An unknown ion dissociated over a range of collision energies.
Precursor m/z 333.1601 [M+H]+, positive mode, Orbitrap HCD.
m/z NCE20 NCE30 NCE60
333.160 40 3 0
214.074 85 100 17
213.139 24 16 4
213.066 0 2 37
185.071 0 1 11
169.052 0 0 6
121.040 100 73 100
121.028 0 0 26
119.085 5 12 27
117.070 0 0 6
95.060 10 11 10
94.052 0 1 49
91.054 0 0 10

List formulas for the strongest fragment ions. 214.074 C12H10N2O2+, 213.066 C12H9N2O2+, 185.071 C11H9N2O+, 121.040 C6H5N2O+, 121.028 C7H5O2+, 119.085 C9H11+, 95.060 C5H7N2+, 94.052 C5H6N2+. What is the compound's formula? C21H20N2O2. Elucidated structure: CCc1ccccc1COc1ccccc1C(=O)Nc1cccnc1. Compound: Ly93.
